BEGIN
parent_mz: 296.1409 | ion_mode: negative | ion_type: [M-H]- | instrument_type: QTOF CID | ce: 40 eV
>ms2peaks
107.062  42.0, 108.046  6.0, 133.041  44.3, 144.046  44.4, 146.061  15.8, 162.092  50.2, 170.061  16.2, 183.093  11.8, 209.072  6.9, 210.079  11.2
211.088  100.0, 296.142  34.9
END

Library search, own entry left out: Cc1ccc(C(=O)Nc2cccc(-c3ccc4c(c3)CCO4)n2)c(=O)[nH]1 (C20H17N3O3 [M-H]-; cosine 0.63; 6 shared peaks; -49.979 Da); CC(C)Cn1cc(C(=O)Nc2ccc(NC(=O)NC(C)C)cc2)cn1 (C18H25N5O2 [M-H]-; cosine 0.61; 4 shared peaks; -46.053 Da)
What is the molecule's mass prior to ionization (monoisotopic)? 297.1477
Give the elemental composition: C17H19N3O2
Anyone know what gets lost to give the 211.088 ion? C4H7NO
SMILES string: CCCNC(=O)c1cccc(C(=O)Nc2ccnc(C)c2)c1
State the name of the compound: N1-(2-methylpyridin-4-yl)-N3-propylbenzene-1,3-dicarboxamide
